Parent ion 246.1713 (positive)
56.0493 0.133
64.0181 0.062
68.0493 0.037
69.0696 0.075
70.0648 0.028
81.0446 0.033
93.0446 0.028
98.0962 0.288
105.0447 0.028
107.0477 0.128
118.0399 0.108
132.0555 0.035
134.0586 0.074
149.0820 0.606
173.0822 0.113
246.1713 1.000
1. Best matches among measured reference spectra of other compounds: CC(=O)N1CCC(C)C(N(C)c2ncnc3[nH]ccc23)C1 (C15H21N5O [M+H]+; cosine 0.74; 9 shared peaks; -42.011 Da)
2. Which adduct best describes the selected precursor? [M+H]+
3. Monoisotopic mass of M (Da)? 245.1640
4. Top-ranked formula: C13H19N5
5. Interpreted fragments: 173.0822 C9H9N4+, 149.0820 C7H9N4+, 134.0586 C6H6N4+, 118.0399 C6H4N3+, 98.0962 C6H12N+, 69.0696 C5H9+, 68.0493 C4H6N+, 56.0493 C3H6N+
6. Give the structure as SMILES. c1c[nH]c2ncnc(N(C)C3CNCCC3C)c12
7. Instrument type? Orbitrap ID-X, MSn scans merged into one pseudo-MS2
8. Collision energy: NCE 20/40/45/60 merged
